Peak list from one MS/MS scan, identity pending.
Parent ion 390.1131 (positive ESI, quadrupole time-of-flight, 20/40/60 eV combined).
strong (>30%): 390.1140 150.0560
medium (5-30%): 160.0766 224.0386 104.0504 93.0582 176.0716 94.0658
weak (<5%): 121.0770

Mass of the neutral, [M+H]+ basis: 390.1131 - 1.0073 = 389.1058 Da
Within 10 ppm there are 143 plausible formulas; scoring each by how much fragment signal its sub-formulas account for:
C19H15N7OS -0.1 ppm, 100%
C13H14F3N7O4 -0.3 ppm, 100%
C20H21Cl2N3O -0.9 ppm, 100%
C11H19N9O3S2 +1.5 ppm, 100%
C18H19N3O5S +3.3 ppm, 100%
Fragments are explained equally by C18H19N3O5S and C19H15N7OS; identified formula C18H19N3O5S (+3.3 ppm, RDBE 11).
Taking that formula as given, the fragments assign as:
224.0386 C10H10NO3S+, loss of C8H10N2O2
160.0766 C10H10NO+, loss of C8H10N2O4S
150.0560 C8H8NO2+, loss of C10H12N2O3S
121.0770 C7H9N2+, loss of C11H11NO5S
104.0504 C7H6N+, loss of C11H14N2O5S
94.0658 C6H8N+, loss of C12H12N2O5S
93.0582 C6H7N+, loss of C12H13N2O5S
Fragments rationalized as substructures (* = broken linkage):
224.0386 *S(=O)(=O)c1ccc(N2CCCC2=O)cc1
160.0766 *c1ccc(N2CCCC2=O)cc1
150.0560 *C(Cc1ccncc1)C(=O)O
121.0770 *NC(*)Cc1ccncc1
Solution: 2-[4-(2-oxopyrrolidin-1-yl)benzenesulfonamido]-3-(pyridin-4-yl)propanoic acid (C18H19N3O5S), SMILES O=C(O)C(Cc1ccncc1)NS(=O)(=O)c1ccc(N2CCCC2=O)cc1.
Other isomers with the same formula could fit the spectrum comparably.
